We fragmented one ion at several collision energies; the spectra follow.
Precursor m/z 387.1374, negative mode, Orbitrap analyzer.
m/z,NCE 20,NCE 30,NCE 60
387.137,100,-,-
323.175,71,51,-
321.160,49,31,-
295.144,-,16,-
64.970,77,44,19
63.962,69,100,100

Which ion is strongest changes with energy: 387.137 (C20H23N2O4S-) at the low end, 63.962 (O2S-) at the high end.
Question: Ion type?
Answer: [M-H]-
Question: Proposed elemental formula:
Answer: C20H24N2O4S
Question: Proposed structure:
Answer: COc1ccc(CCC(=O)Nc2ccc(N3CCCCS3(=O)=O)cc2)cc1
